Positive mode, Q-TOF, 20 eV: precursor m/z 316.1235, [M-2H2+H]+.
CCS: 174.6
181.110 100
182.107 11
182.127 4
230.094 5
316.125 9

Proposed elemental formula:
C15H21N5OS
What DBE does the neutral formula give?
8
Best-matching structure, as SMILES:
C(CN1CCc2sccc2C1)NC(=O)Nc1cn(C)nc1C
